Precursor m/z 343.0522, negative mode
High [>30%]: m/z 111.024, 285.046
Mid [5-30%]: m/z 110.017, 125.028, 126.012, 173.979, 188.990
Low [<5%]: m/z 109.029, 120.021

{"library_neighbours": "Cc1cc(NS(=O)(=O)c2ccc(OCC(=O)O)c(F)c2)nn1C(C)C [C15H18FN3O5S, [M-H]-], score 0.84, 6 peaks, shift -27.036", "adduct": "[M-H]-", "candidate_formulas": "C12H13FN4O5S (+1.2 ppm), C16H18Cl2O4 (+3.7 ppm), C14H11F3N2O5 (-7.4 ppm); 120 CHNOPSFCl formulas within 10 ppm", "formula": "C12H13FN4O5S", "fragments": "285.046 C10H10FN4O3S-", "smiles": "c1cc(OCC(=O)O)c(F)cc1S(=O)(=O)NCc1ncnn1C", "instrument": "Bruker timsTOF Pro 2", "collision_energy": "40 eV", "ccs": "168.7"}
